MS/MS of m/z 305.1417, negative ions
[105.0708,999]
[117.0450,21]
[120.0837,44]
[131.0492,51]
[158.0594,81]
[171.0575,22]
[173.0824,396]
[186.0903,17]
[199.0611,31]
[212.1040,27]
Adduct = [M-H]-
Neutral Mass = 306.1481
Formula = C18H18N4O
Fragments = 173.0824 C9H9N4-, 131.0492 C9H7O-, 105.0708 C8H9-
Rdbe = 12
Groups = amide, benzene ring
Smiles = Cc1ccccc1CC(=O)Nc1cccc(-c2nncn2C)c1
Instrument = Bruker timsTOF Pro 2
Collision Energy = 40 eV
Ccs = 178.9
